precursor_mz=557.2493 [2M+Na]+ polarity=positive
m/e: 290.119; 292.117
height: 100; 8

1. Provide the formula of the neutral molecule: C14H21NO2S
2. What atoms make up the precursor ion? C28H42N2NaO4S2+
3. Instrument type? Bruker timsTOF Pro 2
4. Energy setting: 20/40/60 eV combined
5. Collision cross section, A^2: 235.1
